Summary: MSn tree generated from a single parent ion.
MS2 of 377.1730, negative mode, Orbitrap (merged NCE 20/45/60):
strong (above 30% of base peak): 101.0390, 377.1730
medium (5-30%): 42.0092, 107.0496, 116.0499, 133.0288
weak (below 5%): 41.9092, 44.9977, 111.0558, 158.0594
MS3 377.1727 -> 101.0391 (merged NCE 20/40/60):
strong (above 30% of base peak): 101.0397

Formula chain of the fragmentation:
C20H21N6O2- -(C12H16N6O2)-> C8H5-
Which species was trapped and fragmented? [M-H]-. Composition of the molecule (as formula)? C20H22N6O2. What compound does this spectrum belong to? Benzyl 4-(phenyl(1H-tetrazol-5-yl)methyl)piperazine-1-carboxylate. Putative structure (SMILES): n1[nH]nnc1C(c1ccccc1)N1CCN(C(=O)OCc2ccccc2)CC1.
